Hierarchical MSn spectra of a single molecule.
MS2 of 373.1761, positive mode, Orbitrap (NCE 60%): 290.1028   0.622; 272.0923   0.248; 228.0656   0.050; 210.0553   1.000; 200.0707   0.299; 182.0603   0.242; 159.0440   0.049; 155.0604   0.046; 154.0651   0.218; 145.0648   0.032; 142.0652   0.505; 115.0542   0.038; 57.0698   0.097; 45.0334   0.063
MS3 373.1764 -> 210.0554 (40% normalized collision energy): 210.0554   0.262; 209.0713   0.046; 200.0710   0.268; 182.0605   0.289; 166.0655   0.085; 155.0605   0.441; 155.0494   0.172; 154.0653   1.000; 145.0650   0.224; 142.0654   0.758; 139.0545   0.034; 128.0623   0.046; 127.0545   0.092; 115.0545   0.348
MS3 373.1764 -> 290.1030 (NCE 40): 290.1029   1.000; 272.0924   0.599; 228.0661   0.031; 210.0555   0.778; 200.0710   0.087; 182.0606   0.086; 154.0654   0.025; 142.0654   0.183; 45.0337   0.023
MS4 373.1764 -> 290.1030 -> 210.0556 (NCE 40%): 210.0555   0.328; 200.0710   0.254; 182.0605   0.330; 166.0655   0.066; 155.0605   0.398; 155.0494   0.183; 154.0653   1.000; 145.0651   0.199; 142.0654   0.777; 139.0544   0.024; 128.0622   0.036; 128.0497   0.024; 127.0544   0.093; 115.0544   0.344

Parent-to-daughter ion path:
C20H25N2O5+ -(C7H17NO3)-> C13H8NO2+
adduct: [M+H]+
formula: C20H24N2O5
class: Pyridinecarboxylic acids and derivatives
smiles: CC(C)CC(=O)NCCn1cc(C(=O)O)c(=O)cc1C(O)c1ccccc1
